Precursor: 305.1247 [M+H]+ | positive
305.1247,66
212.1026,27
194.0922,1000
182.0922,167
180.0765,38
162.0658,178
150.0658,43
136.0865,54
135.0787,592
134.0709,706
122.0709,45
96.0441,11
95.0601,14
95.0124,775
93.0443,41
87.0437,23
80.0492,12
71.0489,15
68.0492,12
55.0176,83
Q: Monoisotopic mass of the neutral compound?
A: 304.1172
Q: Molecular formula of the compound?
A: C14H16N4O4
Q: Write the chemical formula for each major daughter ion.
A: 194.0922 C9H12N3O2+; 182.0922 C8H12N3O2+; 162.0658 C8H8N3O+; 136.0865 C7H10N3+; 135.0787 C7H9N3+; 134.0709 C7H8N3+; 95.0124 C5H3O2+; 55.0176 C3H3O+
Q: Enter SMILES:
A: COC(=O)C1CCc2nnc(CNC(=O)c3ccco3)n2C1
Q: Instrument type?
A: Orbitrap ID-X
Q: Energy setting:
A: NCE 45%
